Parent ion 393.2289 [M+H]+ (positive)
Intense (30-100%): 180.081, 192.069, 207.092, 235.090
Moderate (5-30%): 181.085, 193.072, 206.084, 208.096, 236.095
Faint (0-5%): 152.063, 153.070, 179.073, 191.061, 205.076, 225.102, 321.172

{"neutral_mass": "392.2212", "formula": "C23H28N4O2", "fragments": "207.092 C14H11N2+; 206.084 C14H10N2+; 192.069 C13H8N2+", "smiles": "N1(C(C)(C)CO)CCN(C(=O)c2ccc3c(c2)ncn3-c2cccc(C)c2)CC1", "instrument": "Bruker timsTOF Pro 2", "collision_energy": "60 eV", "ccs": "210.1"}
